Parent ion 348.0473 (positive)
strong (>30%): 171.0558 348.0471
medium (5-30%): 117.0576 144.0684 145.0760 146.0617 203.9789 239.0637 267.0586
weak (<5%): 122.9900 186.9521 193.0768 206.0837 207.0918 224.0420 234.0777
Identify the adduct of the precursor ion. [M+H]+. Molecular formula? C15H13N3O3S2. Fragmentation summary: 267.0586 C15H11N2OS+, 239.0637 C14H11N2S+, 171.0558 C10H7N2O+, 145.0760 C9H9N2+, 144.0684 C9H8N2+. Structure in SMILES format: Cc1cc(S(N)(=O)=O)sc1C(=O)Nc1ccc2ncccc2c1. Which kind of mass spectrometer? Bruker timsTOF Pro 2. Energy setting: stepped 20/40/60 eV. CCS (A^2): 187.0.
